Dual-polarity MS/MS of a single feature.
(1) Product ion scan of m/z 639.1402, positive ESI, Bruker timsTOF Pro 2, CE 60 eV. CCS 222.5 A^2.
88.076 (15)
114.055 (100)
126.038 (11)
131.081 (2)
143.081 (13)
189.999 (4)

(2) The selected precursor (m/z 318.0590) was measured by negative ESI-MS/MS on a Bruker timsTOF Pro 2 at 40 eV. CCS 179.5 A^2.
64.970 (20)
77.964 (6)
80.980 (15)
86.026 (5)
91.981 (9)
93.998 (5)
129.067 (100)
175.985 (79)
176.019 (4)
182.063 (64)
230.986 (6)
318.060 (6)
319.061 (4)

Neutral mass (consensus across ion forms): 319.0665 from 639.1402 as [2M+H]+, 319.0663 from 318.0590 as [M-H]-
FORMULA: C11H17N3O4S2
FRAGMENTS: from the [2M+H]+ precursor, 189.999 C6H8NO2S2+, 143.081 C6H11N2O2+, 114.055 C5H8NO2+, 88.076 C4H10NO+
SMILES: O1CCN(C(=O)NCc2ccc(S(=O)(=O)NC)s2)CC1
NAME: N-{[5-(methylsulfamoyl)thiophen-2-yl]methyl}morpholine-4-carboxamide
